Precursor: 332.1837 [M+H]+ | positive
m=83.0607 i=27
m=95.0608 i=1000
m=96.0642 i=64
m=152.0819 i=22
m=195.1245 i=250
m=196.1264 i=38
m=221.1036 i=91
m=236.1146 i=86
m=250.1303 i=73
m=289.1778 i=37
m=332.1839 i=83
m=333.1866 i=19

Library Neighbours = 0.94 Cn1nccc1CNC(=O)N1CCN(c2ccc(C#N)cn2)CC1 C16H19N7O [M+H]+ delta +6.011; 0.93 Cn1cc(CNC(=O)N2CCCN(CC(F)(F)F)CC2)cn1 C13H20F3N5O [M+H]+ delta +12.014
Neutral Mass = 331.1757
Candidate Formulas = C15H21N7O2 (+2.3 ppm), C13H26N5O3P (-2.7 ppm), C19H25NO4 (-5.8 ppm), C11H27ClFN5O3 (-6.7 ppm), C8H26FN9S2 (+8.3 ppm); 33 CHNOPSFCl formulas within 10 ppm
Formula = C15H21N7O2
Groups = methoxy; urea; piperazine; pyrazole; pyrimidine
Smiles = COc1ccnc(N2CCN(C(=O)NCc3cnn(C)c3)CC2)n1
Instrument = Bruker timsTOF Pro 2
Collision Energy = 20 eV
Ccs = 166.8
